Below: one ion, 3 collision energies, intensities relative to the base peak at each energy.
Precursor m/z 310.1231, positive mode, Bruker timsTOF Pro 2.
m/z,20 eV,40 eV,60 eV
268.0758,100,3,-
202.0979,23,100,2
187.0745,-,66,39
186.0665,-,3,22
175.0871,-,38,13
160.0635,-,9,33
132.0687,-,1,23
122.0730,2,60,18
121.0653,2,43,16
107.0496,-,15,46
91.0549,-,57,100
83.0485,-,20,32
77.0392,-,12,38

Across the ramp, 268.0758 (C11H14N3O3S+) is the base peak at the low end and 91.0549 (C7H7+) at the high end.
adduct: [M+H]+
formula: C14H19N3O3S
smiles: COc1ccc(S(=O)(=O)Nc2ccnn2C(C)C)cc1C
